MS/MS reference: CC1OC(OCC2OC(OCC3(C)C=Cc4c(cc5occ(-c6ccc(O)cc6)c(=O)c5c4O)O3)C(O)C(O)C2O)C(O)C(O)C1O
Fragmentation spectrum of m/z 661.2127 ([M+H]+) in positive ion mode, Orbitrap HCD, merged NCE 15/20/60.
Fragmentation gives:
+++ [above 30% of base peak]: 283.060, 353.102
++ [5-30%]: 85.028, 307.097, 335.091, 515.155
+ [below 5%]: 71.049, 317.081
